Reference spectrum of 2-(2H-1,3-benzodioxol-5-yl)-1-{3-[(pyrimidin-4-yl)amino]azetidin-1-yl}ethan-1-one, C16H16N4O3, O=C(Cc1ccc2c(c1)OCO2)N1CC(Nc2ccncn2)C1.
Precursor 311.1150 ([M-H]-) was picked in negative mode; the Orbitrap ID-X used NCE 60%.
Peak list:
strong (>30%): 41.9979 [CNO-] 65.0390 [C5H5-] 93.0337 [C6H5O-] 93.0449 [C5H5N2-] 94.0402 [C4H4N3-] 107.0493 [C7H7O-] 120.0557 [C6H6N3-] 133.0284
medium (5-30%): 44.9976 [CHO2-] 65.0025 [C4HO-] 67.0182 [C4H3O-] 79.0545 [C6H7-] 89.0388 [C7H5-] 95.0493 [C6H7O-]
